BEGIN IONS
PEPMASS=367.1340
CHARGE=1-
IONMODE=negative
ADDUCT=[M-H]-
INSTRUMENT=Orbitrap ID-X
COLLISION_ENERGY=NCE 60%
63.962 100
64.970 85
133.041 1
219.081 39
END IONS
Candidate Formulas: C11H23F3N2O8 (+1.7 ppm), C17H24N2O5S (+1.9 ppm), C20H23F3OS (-2.4 ppm), C19H26Cl2N2O (-2.6 ppm), C10H18F6N6O2 (+4.7 ppm); 48 CHNOPSFCl formulas within 5 ppm
Formula: C17H24N2O5S
Fragments: 219.081 C8H15N2O3S-, 64.970 HO2S-, 63.962 O2S-
Smiles: C1CC2OCCN(C)C2CN1S(=O)(=O)c1cc(C)c(C)c(C(=O)O)c1
